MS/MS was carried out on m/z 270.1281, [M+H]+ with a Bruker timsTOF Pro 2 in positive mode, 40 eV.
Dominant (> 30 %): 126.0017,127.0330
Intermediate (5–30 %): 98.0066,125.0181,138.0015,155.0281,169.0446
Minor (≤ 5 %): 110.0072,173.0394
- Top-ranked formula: C12H19N3O2S
- Which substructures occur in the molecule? amide, primary amine, morpholine, thiazole
- Translate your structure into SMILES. CCC1COCCN1C(=O)c1csc(CCN)n1
